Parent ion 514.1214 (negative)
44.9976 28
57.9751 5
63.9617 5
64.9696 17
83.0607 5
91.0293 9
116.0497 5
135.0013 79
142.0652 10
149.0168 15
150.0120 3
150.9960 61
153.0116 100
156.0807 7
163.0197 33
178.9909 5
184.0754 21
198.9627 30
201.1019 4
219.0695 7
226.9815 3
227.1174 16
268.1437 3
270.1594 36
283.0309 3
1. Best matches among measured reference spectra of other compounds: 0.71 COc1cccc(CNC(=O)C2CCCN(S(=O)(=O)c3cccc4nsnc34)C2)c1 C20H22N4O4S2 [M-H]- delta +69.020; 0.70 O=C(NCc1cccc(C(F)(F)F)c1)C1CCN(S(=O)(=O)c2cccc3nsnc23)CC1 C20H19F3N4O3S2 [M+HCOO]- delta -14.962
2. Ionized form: [M+HCOO]-
3. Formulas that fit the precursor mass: C15H17F6N9S (0.0 ppm), C11H23ClF3N9O4S (-0.5 ppm), C22H23N5O3S2 (-2.2 ppm), C20H28ClF3NO2PS (+2.8 ppm); 161 CHNOPSFCl formulas within 5 ppm
4. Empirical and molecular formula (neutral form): C22H23N5O3S2
5. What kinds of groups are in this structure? amide, sulfonamide, benzene ring, indole, piperazine
6. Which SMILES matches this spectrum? O=C(CCCc1c[nH]c2ccccc12)N1CCN(S(=O)(=O)c2cccc3nsnc23)CC1
7. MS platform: Orbitrap ID-X
8. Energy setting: NCE 60
